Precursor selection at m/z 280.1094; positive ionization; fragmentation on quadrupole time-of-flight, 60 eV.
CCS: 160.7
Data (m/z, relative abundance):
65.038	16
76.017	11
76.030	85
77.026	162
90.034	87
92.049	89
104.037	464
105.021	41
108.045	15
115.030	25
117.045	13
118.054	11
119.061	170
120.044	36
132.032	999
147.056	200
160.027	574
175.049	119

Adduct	[M+H]+
Neutral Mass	279.1019
Formula	C13H14FN3O3
Groups	amide; alcohol; methoxy; pyridine; pyrazole
Smiles	COc1cccc2c(C(=O)N3CC(F)(CO)C3)cnn12
